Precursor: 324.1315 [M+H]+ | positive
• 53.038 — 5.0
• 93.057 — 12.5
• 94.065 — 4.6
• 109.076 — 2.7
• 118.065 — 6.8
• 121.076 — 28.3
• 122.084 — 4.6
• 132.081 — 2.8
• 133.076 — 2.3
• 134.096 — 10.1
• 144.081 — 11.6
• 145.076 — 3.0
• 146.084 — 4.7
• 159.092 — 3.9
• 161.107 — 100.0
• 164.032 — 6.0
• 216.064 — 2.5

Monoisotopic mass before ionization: 323.1245
Elemental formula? C16H16F3N3O
Please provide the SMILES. Cc1cc(N2CCC(Oc3ccc(C(F)(F)F)cn3)C2)ccn1
Instrument: Orbitrap ID-X
Which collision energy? NCE 60%
